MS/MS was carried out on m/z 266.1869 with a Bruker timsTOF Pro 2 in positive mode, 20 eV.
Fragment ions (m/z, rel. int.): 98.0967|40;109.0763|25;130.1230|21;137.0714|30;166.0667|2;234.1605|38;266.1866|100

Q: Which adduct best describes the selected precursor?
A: [M+H-H2O]+
Q: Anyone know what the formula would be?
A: C14H25N3O3
Q: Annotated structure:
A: CNC(=O)C1CCCCN1CC(=O)NCC1CCOC1
